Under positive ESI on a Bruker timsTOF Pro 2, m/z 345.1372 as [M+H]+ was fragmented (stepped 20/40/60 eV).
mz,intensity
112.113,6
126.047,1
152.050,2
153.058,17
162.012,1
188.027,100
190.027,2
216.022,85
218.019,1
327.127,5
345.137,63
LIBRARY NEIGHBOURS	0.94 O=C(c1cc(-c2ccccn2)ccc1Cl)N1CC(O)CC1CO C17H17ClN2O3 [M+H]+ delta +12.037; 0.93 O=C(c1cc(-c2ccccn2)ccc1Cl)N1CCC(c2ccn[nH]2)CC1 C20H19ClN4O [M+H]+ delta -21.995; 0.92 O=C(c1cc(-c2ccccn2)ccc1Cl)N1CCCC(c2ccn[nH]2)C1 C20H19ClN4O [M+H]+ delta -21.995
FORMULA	C19H21ClN2O2
FRAGMENTS	327.127 C19H20ClN2O+, 216.022 C12H7ClNO+, 188.027 C11H7ClN+, 153.058 C11H7N+, 112.113 C7H14N+
SMILES	O=C(c1cc(-c2ccccn2)ccc1Cl)N1CCCCC1CCO
